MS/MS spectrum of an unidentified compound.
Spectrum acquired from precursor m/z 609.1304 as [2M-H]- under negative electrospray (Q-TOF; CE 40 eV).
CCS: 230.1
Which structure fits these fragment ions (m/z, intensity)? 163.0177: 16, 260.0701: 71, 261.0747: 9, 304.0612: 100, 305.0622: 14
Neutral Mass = 305.0675
Precursor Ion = C26H21F8N2O6-
Formula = C13H11F4NO3
Rdbe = 7
Groups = carboxylic acid, amide, benzene ring, pyrrolidine, trifluoromethyl, aryl fluoride
Smiles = N1(C(=O)c2cc(F)cc(C(F)(F)F)c2)CCC(C(=O)O)C1
